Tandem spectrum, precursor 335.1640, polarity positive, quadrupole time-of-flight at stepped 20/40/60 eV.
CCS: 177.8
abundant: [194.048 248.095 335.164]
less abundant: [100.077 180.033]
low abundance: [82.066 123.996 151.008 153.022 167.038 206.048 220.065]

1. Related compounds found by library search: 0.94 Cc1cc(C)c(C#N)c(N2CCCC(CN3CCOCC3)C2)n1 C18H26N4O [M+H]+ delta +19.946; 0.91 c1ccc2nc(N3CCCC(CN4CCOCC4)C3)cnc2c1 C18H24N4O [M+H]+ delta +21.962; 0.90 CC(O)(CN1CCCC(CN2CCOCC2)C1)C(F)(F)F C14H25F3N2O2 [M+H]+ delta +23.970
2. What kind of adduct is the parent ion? [M+H]+
3. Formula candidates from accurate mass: C12H20F2N6O3 (+0.7 ppm), C17H23ClN4O (+2.0 ppm), C9H21F3N6O4 (-2.7 ppm), C12H23ClF4N4 (+5.9 ppm); 45 CHNOPSFCl formulas within 10 ppm
4. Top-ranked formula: C17H23ClN4O
5. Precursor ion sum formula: C17H24ClN4O+
6. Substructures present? alcohol; tertiary amine; nitrile; pyridine; piperidine; pyrrolidine; aryl chloride
7. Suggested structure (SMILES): Cc1nc(N2CCCC(CN3CCC(O)C3)C2)c(Cl)cc1C#N
8. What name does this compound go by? 5-chloro-6-{3-[(3-hydroxypyrrolidin-1-yl)methyl]piperidin-1-yl}-2-methylpyridine-3-carbonitrile
